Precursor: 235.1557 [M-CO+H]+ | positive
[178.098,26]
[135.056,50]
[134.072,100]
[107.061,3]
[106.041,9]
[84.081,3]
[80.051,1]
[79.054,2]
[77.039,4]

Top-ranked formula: C13H18N4O2. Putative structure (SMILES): CC1(C)C(=O)NCCN1C(=O)c1n[nH]c2c1CCC2. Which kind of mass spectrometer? Bruker timsTOF Pro 2. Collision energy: 40 eV. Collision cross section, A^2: 156.2.
